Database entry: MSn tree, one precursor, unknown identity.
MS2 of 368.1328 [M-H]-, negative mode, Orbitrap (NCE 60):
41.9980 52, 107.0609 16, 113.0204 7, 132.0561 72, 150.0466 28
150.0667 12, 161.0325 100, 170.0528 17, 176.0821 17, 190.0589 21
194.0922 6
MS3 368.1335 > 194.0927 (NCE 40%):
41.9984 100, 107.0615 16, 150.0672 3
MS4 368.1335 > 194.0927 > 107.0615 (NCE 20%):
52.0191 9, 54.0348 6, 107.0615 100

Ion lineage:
C16H17F3N5O2- -(C7H5F3N2)-> C9H12N3O2- -(C3H5NO2)-> C6H7N2-
What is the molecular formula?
C16H18F3N5O2
Please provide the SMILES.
CC1Cc2c(C(=O)N3CCc4[nH]nc(C(F)(F)F)c4C3)n[nH]c2C(C)O1
